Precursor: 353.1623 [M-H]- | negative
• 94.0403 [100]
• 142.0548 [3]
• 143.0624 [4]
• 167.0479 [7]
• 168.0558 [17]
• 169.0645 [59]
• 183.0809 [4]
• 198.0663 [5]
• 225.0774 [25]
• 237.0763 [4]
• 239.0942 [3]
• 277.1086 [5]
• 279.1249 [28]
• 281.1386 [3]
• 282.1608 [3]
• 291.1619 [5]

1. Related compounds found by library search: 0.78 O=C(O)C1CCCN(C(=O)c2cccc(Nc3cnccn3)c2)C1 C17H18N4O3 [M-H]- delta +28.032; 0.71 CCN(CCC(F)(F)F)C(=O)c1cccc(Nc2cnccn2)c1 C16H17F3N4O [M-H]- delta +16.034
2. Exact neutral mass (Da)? 354.1692
3. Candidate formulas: C19H22N4O3 (+1.1 ppm), C14H25F3N4OS (-1.5 ppm), C14H20F2N8O (-9.1 ppm); 54 CHNOPSFCl formulas within 10 ppm
4. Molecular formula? C19H22N4O3
5. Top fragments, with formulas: 279.1249 C16H15N4O-, 277.1086 C16H13N4O-, 225.0774 C12H9N4O-, 168.0558 C10H6N3-, 94.0403 C4H4N3-
6. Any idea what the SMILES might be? c1cc(Nc2cnccn2)cc(C(=O)N2CCCCC2CCC(=O)O)c1
7. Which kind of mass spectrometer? Bruker timsTOF Pro 2
8. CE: 60 eV
9. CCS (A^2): 184.3
